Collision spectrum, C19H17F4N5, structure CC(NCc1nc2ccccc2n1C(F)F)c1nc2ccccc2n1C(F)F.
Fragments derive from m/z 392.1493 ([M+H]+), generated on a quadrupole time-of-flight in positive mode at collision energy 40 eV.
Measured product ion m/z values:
<pre>
181.0582	100;
169.0585	30;
204.0941	26;
224.1007	16;
195.0741	14;
184.0880	7;
161.0520	5;
119.0614	4
</pre>
